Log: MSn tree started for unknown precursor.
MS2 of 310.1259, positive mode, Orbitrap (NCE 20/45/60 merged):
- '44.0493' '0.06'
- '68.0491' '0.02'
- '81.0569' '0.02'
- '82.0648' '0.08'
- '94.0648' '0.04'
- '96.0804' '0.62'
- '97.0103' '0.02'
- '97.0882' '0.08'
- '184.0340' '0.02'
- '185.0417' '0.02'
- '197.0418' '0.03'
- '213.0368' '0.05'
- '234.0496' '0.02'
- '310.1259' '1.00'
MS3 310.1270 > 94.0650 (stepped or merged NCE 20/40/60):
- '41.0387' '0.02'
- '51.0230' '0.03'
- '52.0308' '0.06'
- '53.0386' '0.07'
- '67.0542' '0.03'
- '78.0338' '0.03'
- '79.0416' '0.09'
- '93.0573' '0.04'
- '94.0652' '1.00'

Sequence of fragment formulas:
C19H20NOS+ -(C13H12OS)-> C6H8N+
- PRECURSOR_TYPE: [M+H]+
- Formula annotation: C19H19NOS
- Candidate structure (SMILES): CN1CCC(=C2c3ccccc3CC(=O)c3sccc32)CC1
- Compound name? ketotifen
